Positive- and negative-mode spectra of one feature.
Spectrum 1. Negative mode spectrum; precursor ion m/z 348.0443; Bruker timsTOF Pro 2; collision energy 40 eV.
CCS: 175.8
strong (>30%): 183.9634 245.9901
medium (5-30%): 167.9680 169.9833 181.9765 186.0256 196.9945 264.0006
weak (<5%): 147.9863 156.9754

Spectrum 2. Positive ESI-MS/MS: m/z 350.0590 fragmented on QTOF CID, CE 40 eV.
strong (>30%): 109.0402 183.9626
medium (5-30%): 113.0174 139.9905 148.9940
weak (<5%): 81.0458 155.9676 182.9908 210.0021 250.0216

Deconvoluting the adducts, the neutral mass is 349.0516 from 348.0443 as [M-H]-, 349.0517 from 350.0590 as [M+H]+.
- Molecular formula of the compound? C13H12ClN7OS
- Formula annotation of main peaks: from the [M-H]- precursor, 264.0006 C11H7ClN3OS-, 245.9901 C11H5ClN3S-, 183.9634 C7H3ClNOS-, 169.9833 C7H5ClNS-, 167.9680 C7H3ClNS-
- Tentative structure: S(c1ccc(Cl)cc1NC(=O)c1ccnn1C)c1nnnn1C
